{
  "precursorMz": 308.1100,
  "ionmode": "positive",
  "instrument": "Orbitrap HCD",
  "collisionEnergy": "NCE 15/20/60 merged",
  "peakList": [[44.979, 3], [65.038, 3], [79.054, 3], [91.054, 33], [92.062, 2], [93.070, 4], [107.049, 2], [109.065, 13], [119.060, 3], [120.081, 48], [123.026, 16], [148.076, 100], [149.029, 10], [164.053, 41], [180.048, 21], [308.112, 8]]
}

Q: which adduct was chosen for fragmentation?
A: [M+H]+
Q: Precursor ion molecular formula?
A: C19H18NOS+
Q: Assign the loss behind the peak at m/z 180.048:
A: C10H8
Q: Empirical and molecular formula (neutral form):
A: C19H17NOS
Q: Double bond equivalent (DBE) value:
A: 12
Q: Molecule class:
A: Benzenoids / Naphthalenes
Q: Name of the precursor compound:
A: tolnaftate
Q: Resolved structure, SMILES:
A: Cc1cccc(N(C)C(=S)Oc2ccc3ccccc3c2)c1
